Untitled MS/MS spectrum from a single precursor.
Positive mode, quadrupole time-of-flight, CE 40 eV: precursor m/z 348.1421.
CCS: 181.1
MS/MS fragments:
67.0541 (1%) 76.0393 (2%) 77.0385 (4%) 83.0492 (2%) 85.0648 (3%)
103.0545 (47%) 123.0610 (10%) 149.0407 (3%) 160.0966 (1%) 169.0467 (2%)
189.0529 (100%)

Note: [M+H]+ assumed; M = 348.1421 - 1.0073 = 347.1348 Da.
Accurate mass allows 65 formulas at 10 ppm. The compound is C16H20F3NO4 (+1.1 ppm, 6 rings plus double bonds).
Candidate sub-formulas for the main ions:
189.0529 C9H8F3O+, loss of C7H13NO3
103.0545 C8H7+, loss of C8H14F3NO4
77.0385 C6H5+, loss of C10H16F3NO4; phenyl
Formula C16H20F3NO4 - structure CC(NC(=O)COCC1CCOC1)c1ccc(OC(F)(F)F)cc1.
